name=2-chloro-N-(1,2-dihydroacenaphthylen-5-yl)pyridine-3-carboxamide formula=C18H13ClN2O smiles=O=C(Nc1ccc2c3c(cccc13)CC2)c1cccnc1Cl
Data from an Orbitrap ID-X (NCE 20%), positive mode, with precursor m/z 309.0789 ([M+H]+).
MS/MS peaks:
> 309.079  100%
> 273.102  76%
> 171.080  19%
> 139.990  13%
> 291.069  3%
